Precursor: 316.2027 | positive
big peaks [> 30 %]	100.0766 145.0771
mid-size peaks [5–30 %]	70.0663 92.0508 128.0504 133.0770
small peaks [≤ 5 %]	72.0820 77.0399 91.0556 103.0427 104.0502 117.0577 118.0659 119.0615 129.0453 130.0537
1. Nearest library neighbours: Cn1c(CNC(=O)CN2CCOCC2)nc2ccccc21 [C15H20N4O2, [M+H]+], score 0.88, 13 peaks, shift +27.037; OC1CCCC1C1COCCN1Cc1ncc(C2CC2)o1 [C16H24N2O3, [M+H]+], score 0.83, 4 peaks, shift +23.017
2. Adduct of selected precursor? [M+H]+
3. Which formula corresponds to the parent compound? C18H25N3O2
4. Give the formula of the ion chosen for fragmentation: C18H26N3O2+
5. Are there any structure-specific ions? 100.0766 = methylene-morpholinium, 77.0399 = phenyl
6. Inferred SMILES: Cn1c(CN2CCOCC2C2CCCC2O)nc2ccccc21
7. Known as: 2-{4-[(1-methyl-1H-1,3-benzodiazol-2-yl)methyl]morpholin-3-yl}cyclopentan-1-ol
8. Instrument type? Bruker timsTOF Pro 2
9. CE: 60 eV
10. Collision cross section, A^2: 174.7
